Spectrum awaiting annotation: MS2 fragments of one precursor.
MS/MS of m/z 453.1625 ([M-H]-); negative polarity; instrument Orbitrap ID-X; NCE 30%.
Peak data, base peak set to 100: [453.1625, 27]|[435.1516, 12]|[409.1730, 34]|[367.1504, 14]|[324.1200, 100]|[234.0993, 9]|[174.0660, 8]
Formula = C20H22N8O5
Groups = carboxylic acid, amide, aniline nitrogen, benzene ring, pyrimidine
Smiles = CN(Cc1cnc2nc(N)nc(N)c2n1)c1ccc(C(=O)NC(CCC(=O)O)C(=O)O)cc1
Name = methotrexate
